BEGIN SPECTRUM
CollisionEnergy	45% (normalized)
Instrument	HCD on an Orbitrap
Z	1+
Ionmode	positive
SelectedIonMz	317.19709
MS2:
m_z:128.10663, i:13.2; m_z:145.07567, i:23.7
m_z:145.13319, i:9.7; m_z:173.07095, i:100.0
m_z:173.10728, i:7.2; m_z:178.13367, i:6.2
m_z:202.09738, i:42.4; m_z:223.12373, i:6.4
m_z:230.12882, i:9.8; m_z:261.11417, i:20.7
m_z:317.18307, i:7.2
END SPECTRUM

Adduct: [M+H]+
Candidate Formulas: C17H24N4O2 (-0.4 ppm), C12H25ClN8 (+2.3 ppm), C12H24F4N4O (+3.8 ppm), C14H25FN4O3 (-4.0 ppm); 12 CHNOPSFCl formulas within 5 ppm
Formula: C17H24N4O2
Fragments: 230.12882 C13H16N3O+, 202.09738 C11H12N3O+, 173.07095 C10H9N2O+, 145.07567 C9H9N2+, 128.10663 C7H14NO+
Smiles: Cc1nc2ccccc2n1CC(=O)NCCCN1CCOCC1
